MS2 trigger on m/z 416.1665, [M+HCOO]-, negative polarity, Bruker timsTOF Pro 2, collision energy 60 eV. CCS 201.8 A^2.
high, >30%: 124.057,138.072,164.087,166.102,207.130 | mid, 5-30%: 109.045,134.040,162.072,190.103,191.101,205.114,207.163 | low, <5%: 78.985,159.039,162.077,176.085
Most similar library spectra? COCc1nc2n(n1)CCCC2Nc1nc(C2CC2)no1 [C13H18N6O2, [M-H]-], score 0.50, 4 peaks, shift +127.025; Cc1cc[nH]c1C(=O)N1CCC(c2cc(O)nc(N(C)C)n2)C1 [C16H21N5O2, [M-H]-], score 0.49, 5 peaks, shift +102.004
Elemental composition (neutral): C17H26FN3O3S
Name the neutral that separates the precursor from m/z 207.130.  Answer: C6H11NO5S
Top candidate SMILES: Cc1cc(F)ccc1N1CCCC(NC(=O)N(C)CCS(C)(=O)=O)C1
